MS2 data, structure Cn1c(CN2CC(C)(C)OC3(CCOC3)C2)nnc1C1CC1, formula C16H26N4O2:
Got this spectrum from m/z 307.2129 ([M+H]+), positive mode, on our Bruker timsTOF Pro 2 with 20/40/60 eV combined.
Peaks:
Masse 84.0821, Int. 30 | Masse 86.0975, Int. 21 | Masse 98.0975, Int. 208 | Masse 100.1132, Int. 26 | Masse 124.0879, Int. 57 | Masse 128.1079, Int. 27 | Masse 136.0878, Int. 33 | Masse 184.1345, Int. 999 | Masse 235.1561, Int. 20 | Masse 307.2136, Int. 578.
Ion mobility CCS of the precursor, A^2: 177.1
